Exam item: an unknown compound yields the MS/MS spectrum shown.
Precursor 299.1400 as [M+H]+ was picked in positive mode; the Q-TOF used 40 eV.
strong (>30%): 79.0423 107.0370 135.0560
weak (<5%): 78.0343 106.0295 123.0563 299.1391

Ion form [M+H]+; neutral M computed as 299.1400 - 1.0073 = 298.1327.
Note: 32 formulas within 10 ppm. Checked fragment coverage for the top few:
C14H19FN2O4 -0.5 ppm, 100%
C10H18N8OS +1.0 ppm, 100%
C17H18N2O3 +3.3 ppm, 100%
C12H19ClN6O +6.2 ppm, 100%
C11H19N6O2P +6.8 ppm, 100%
Tied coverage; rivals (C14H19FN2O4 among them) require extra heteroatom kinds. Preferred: C17H18N2O3, +3.3 ppm, RDBE 10.
With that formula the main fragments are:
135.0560 C7H7N2O+, loss of C10H12O2
107.0370 C6H5NO+, loss of C11H14NO2
106.0295 C6H4NO+, loss of C11H15NO2
79.0423 C5H5N+, loss of C12H14NO3
Which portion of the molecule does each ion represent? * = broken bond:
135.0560 *CNC(=O)c1ccncc1
107.0370 *C(=O)c1ccncc1
106.0295 *C(=O)c1ccncc1
79.0423 *c1ccncc1
Note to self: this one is COC(=O)C(C)(CNC(=O)c1ccncc1)c1ccccc1, C17H18N2O3.
